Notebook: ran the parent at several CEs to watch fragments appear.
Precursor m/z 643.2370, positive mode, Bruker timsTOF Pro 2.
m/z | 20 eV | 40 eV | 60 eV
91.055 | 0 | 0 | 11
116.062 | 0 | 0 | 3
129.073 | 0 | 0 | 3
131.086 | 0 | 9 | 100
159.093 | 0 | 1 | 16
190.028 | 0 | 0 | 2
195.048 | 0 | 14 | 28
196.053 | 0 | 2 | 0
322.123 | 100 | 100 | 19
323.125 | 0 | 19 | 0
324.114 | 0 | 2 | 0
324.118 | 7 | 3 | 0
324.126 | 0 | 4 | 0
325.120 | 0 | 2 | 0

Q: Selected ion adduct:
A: [2M+H]+
Q: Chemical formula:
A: C15H19N3O3S
Q: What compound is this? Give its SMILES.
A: CC(C)c1nnc(NS(=O)(=O)c2ccc3c(c2)CCCC3)o1
